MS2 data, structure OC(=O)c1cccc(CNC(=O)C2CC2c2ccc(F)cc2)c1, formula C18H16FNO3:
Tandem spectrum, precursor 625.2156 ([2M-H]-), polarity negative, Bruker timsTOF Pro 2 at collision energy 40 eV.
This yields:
312.104 100 C18H15FNO3-
268.114 26 C17H15FNO-
135.061 2 C9H8F-
